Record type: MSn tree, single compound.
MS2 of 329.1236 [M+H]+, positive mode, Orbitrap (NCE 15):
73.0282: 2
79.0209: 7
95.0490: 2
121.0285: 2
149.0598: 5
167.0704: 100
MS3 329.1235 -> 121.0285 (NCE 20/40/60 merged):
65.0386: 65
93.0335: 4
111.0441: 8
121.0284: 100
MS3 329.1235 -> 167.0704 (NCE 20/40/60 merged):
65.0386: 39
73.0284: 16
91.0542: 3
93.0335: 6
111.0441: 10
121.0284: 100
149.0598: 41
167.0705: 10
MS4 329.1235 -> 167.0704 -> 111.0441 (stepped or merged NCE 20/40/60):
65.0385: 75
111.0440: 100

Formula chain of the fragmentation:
C15H21O8+ -(C8H16O6)-> C7H5O2+
C15H21O8+ -(C6H10O5)-> C9H11O3+ -(C3H4O)-> C6H7O2+
{"formula": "C15H20O8", "class": "Fatty Acyls / Fatty acyl glycosides", "name": "1-(4-hydroxyphenyl)-3-[(2R,3R,4S,5S,6R)-3,4,5-trihydroxy-6-(hydroxymethyl)oxan-2-yl]oxypropan-1-one", "smiles": "O=C(CCOC1OC(CO)C(O)C(O)C1O)c1ccc(O)cc1", "main_family": "Pinaceae"}
